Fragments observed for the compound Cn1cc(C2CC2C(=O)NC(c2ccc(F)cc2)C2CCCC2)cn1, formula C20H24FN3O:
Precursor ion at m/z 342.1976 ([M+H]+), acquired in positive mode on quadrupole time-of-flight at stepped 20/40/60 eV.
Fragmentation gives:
m/z 83.030 (I=4) / m/z 109.046 (I=100) (C7H6F+) / m/z 121.077 (I=7) / m/z 135.061 (I=4) (C9H8F+) / m/z 149.072 (I=4) (C8H9N2O+) / m/z 166.098 (I=6) (C8H12N3O+) / m/z 177.108 (I=19) (C12H14F+) / m/z 342.199 (I=89) (C20H25FN3O+)
Ion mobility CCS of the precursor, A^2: 188.8
